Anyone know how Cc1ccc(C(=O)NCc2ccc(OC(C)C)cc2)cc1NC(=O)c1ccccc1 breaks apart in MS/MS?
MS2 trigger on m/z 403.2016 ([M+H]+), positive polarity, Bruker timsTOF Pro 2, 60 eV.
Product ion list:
> 30 % at m/z 107.049.
5–30 % at m/z 77.039, 105.034.
≤ 5 % at m/z 79.054.
